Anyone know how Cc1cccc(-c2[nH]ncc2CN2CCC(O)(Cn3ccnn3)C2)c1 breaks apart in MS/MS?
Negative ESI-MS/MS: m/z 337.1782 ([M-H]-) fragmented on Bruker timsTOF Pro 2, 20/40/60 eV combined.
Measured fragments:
strong (>30%): 254.130 [C15H16N3O-] 337.178 [C18H21N6O-]
medium (5-30%): 84.045 [C4H6NO-] 157.078 [C10H9N2-] 169.078 [C11H9N2-] 170.085 [C11H10N2-] 171.093 [C11H11N2-] 268.145 [C16H18N3O-]
weak (<5%): 68.025 [C2H2N3-] 167.094 [C7H11N4O-] 309.172
Ion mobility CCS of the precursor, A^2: 177.9
